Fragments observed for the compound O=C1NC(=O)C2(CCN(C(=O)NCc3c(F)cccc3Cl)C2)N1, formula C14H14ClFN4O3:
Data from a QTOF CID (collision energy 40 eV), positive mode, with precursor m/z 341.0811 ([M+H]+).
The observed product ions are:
MID-SIZE PEAKS [5–30 %] at m/z 85.077 99.019 111.056 138.066 139.050.
BIG PEAKS [> 30 %] at m/z 127.050 143.006 156.077.
CCS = 175.4
